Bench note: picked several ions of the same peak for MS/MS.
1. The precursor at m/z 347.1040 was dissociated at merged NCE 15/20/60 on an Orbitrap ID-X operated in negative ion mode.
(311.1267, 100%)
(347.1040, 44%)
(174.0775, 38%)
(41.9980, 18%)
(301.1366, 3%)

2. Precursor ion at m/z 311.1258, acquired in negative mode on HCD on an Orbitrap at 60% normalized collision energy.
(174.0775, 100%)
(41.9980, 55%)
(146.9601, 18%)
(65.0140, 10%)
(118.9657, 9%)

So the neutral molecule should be 312.1346 from 347.1040 as [M+Cl]-, 312.1331 from 311.1258 as [M-H]-.
formula: C15H16N6O2
fragments: from the [M-H]- precursor, 65.0140 C3HN2-; 41.9980 CNO-
smiles: Cc1nccn1-c1cc(NCCNC(=O)c2ccco2)ncn1
